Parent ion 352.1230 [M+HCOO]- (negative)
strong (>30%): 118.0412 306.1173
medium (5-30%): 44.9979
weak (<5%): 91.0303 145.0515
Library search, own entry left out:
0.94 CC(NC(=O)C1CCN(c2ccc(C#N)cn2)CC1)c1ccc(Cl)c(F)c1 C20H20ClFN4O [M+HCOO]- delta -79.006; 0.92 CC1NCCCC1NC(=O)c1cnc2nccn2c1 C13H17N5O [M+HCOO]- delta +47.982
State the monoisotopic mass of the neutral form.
307.1245
Which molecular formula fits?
C14H15F2N5O
Which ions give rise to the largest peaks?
306.1173 C14H14F2N5O-, 145.0515 C7H5N4-
Proposed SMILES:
O=C(NC1CCC(F)(F)CC1)c1cccnc1-n1cncn1
MS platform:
Orbitrap ID-X
Collision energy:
stepped or merged NCE 15/20/60
